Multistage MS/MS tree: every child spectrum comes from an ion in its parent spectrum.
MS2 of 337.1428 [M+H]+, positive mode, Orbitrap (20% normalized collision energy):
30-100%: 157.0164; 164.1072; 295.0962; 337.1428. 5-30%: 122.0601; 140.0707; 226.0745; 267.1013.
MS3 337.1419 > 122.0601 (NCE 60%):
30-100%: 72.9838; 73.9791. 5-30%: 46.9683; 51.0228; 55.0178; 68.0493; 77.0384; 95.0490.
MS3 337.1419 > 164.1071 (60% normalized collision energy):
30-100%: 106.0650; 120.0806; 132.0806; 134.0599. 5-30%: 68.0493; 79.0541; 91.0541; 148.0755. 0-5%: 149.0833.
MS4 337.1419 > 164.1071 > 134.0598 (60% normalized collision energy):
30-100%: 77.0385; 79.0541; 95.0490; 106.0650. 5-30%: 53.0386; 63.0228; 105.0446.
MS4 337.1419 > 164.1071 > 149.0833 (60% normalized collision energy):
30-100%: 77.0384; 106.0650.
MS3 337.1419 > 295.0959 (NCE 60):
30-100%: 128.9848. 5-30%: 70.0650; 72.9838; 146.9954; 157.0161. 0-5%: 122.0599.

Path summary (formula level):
C16H22ClN4O2+ -(C9H14ClN3O)-> C7H8NO+
C16H22ClN4O2+ -(C6H8ClN3O)-> C10H14NO+ -(C2H6)-> C8H8NO+
C16H22ClN4O2+ -(C6H8ClN3O)-> C10H14NO+ -(CH3)-> C9H11NO+
C16H22ClN4O2+ -(C3H6)-> C13H16ClN4O2+
FORMULA	C16H21ClN4O2
SMILES	CCn1ncc(Cl)c1C(=O)N1CCCC1c1cc(C(C)C)no1
NAME	5-[1-(4-CHLORO-1-ETHYL-1H-PYRAZOLE-5-CARBONYL)PYRROLIDIN-2-YL]-3-(PROPAN-2-YL)-1,2-OXAZOLE
